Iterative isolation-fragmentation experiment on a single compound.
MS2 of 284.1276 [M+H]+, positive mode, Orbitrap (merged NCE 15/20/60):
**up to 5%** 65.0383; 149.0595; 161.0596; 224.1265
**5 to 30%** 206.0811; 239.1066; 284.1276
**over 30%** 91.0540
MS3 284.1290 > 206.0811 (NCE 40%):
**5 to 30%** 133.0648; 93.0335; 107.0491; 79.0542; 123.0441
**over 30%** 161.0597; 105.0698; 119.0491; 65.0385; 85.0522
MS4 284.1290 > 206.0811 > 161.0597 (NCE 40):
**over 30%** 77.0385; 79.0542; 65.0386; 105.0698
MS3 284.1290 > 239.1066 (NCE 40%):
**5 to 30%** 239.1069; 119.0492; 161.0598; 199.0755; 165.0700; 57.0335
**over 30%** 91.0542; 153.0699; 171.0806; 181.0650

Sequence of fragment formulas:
C17H18NO3+ -(C6H6)-> C11H12NO3+ -(CH3NO)-> C10H9O2+
C17H18NO3+ -(CH3NO)-> C16H15O2+
FORMULA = C17H17NO3
SMILES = C(=O)(NCc1ccccc1)C1Oc2ccccc2OC1C
